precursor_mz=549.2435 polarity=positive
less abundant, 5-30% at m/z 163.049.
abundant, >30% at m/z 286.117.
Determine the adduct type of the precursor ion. [2M+Na]+. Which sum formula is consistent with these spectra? C13H17N3O3. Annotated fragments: 286.117 C13H17N3NaO3+. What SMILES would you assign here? Cc1cnn(CC(=O)N2C3CCC2C(C(=O)O)C3)c1. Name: 7-[2-(4-methyl-1H-pyrazol-1-yl)acetyl]-7-azabicyclo[2.2.1]heptane-2-carboxylic acid. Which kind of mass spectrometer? Bruker timsTOF Pro 2. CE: 40 eV. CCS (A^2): 219.4.
